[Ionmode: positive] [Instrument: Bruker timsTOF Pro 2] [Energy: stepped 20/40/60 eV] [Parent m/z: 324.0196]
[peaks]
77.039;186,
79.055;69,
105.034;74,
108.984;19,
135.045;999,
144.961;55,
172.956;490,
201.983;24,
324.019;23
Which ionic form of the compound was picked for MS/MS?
[M+H]+
Neutral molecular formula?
C15H11Cl2NO3
Identify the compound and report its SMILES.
c1(Cl)cccc(Cl)c1C(=O)NCc1cccc2c1OCO2
